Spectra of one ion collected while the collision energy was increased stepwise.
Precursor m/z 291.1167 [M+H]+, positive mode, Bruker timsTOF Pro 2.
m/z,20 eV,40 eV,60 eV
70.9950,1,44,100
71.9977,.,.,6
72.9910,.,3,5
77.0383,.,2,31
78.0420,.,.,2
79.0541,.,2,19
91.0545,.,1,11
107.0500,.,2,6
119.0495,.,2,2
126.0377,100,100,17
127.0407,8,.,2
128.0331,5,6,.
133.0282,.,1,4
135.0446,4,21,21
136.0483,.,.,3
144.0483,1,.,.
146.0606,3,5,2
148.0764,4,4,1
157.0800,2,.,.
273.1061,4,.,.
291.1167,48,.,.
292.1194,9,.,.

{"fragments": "135.0446 C8H7O2+, 126.0377 C6H8NS+, 91.0545 C7H7+, 79.0541 C6H7+, 77.0383 C6H5+", "formula": "C15H18N2O2S", "smiles": "CCc1nc(CN(C)Cc2ccccc2C(=O)O)cs1"}
